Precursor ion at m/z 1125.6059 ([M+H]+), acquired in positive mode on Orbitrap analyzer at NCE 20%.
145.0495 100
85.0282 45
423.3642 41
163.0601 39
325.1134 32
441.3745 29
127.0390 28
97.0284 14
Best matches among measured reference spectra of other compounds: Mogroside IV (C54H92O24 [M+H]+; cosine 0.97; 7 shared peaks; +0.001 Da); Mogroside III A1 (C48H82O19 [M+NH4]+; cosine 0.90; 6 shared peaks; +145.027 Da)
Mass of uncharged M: 1124.5979
Deduce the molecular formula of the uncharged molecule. C54H92O24
Neutral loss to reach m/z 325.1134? C42H72O14
What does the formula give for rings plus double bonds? 9
Biosynthetic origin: Terpenoids > Triterpenoids > Cucurbitane triterpenoids
Groups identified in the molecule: alcohol; glycoside; steroid-type tetracycle
SMILES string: CC(CCC(OC1OC(COC2OC(CO)C(O)C(O)C2O)C(O)C(O)C1O)C(C)(C)O)C1CCC2(C)C3CC=C4C(CCC(OC5OC(COC6OC(CO)C(O)C(O)C6O)C(O)C(O)C5O)C4(C)C)C3(C)C(O)CC12C
Q: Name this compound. Mogroside IV-A
Natural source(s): Siraitia grosvenorii
